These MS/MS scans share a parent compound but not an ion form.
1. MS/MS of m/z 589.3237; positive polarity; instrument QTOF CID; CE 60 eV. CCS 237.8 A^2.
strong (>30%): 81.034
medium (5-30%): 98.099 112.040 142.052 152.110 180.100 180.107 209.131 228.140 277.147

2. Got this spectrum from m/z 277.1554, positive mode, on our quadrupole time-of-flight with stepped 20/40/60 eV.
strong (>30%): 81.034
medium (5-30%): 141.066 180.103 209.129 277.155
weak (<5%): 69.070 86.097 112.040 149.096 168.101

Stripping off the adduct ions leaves 294.1582 from 589.3237 as [2M+H]+; 294.1587 from 277.1554 as [M+H-H2O]+.
Proposed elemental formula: C15H22N2O4
Which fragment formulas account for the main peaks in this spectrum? from the [2M+H]+ precursor, 180.100 C10H14NO2+, 112.040 C5H6NO2+, 81.034 C5H5O+
Identify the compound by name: 1-[(furan-2-yl)methyl]-N-(2-hydroxy-2-methylbutyl)-5-oxopyrrolidine-3-carboxamide
Enter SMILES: CCC(C)(O)CNC(=O)C1CC(=O)N(Cc2ccco2)C1
